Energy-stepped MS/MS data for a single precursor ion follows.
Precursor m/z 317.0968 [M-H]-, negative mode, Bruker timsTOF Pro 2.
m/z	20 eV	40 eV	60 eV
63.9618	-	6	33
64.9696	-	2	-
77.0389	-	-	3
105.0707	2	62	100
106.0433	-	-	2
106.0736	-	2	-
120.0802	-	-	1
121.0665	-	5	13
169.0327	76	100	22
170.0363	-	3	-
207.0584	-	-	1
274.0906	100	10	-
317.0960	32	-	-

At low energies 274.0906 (C15H16NO2S-) dominates the spectrum; 105.0707 (C8H9-) does so at high energies.
1. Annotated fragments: 274.0906 C15H16NO2S-, 169.0327 C8H9O2S-, 121.0665 C8H9O-, 105.0707 C8H9-, 63.9618 O2S-
2. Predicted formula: C16H18N2O3S
3. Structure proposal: Cc1ccc(S(=O)(=O)NC(C(N)=O)c2ccccc2)c(C)c1
